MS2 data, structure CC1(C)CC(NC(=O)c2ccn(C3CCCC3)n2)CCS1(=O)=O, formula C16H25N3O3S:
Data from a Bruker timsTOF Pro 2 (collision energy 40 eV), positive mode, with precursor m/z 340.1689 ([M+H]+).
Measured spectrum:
95.025 100 C4H3N2O+
95.086 11 C7H11+
112.051 4 C4H6N3O+
150.067 3 C7H8N3O+
163.087 92 C9H11N2O+
